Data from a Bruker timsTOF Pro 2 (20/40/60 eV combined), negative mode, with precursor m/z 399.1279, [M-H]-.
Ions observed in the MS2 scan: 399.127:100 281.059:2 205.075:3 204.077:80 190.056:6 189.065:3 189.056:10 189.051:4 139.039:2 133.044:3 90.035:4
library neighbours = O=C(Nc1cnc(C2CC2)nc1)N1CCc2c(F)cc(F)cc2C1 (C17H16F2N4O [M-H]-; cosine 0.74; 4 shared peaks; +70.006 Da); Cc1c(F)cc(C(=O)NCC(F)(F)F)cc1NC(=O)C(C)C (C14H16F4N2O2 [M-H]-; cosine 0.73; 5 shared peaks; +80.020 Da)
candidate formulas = C20H18F2N4O3 (+1.2 ppm), C10H24F4N6O2S2 (+3.4 ppm), C14H28N2O7S2 (+3.5 ppm), C11H23F2N8O2PS (-4.6 ppm), C20H18F6N2 (-5.6 ppm); 156 CHNOPSFCl formulas within 10 ppm
formula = C20H18F2N4O3
precursor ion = C20H17F2N4O3-
fragments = 204.077 C10H10N3O2-
rdbe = 13
smiles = Cc1c(C(=O)N2CCc3cc(F)c(F)cc3C2)cnc2c1c(=O)n(C)c(=O)n2C
